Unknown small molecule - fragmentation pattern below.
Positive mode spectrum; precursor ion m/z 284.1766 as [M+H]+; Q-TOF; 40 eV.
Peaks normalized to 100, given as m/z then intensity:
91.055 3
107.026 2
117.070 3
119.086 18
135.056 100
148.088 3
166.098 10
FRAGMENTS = 166.098 C8H12N3O+, 135.056 C7H7N2O+, 119.086 C9H11+
FORMULA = C17H21N3O
RDBE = 9
GROUPS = amide, benzene ring, imidazole
SMILES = Cc1ccccc1C(C)N(C)C(=O)c1cn2c(n1)CCC2
NAME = N-methyl-N-[1-(2-methylphenyl)ethyl]-5H,6H,7H-pyrrolo[1,2-a]imidazole-2-carboxamide
